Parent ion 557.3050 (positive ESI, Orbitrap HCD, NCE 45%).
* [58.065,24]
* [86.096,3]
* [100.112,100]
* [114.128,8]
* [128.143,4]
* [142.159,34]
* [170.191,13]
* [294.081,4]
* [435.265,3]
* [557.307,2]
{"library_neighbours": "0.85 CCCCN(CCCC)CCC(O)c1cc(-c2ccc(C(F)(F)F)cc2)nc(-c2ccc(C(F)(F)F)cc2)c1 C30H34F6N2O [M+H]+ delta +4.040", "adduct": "[M+H]+", "formula": "C31H44N2O5S", "fragments": "170.191 C11H24N+, 142.159 C9H20N+, 100.112 C6H14N+", "class": "Organic oxygen compounds > Organooxygen compounds > Carbonyl compounds", "name": "Dronedarone", "smiles": "C(CC)CN(CCCC)CCCOc1ccc(C(=O)c2c(CCCC)oc3ccc(NS(C)(=O)=O)cc23)cc1"}
